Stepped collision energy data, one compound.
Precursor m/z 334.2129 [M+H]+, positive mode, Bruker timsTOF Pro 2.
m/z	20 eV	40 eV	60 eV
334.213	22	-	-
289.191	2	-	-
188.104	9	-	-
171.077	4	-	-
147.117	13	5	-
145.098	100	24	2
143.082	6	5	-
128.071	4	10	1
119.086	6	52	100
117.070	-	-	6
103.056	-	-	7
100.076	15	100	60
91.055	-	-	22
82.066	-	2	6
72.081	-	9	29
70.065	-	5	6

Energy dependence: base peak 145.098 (C6H13N2O2+) at low CE -> 119.086 (C9H11+) at high CE.
What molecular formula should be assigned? C18H27N3O3
Canonical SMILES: Cc1cc(C)cc(CC(C)NC(=O)N2CC(C)OC(C(N)=O)C2)c1
